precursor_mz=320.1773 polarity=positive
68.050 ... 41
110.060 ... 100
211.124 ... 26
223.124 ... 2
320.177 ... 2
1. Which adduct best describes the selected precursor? [M+H]+
2. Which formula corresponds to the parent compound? C17H22FN3O2
3. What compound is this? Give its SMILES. Cc1ccc(F)cc1NC(=O)C(C)N(C)Cc1c(C)noc1C
4. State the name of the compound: 2-{[(3,5-dimethyl-1,2-oxazol-4-yl)methyl](methyl)amino}-N-(5-fluoro-2-methylphenyl)propanamide
5. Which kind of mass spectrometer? Bruker timsTOF Pro 2
6. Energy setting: stepped 20/40/60 eV
7. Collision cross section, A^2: 178.0
